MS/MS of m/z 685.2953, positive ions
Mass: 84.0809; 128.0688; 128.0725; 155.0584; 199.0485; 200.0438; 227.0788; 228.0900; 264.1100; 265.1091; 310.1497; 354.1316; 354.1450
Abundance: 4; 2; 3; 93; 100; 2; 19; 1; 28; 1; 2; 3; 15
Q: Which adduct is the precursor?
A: [2M+Na]+
Q: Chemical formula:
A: C17H21N3O4
Q: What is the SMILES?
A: CCOC(=O)N1CCC(OC(=O)c2cn3ccc(C)cc3n2)CC1
Q: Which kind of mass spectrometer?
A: Bruker timsTOF Pro 2
Q: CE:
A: 60 eV
Q: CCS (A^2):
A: 260.1
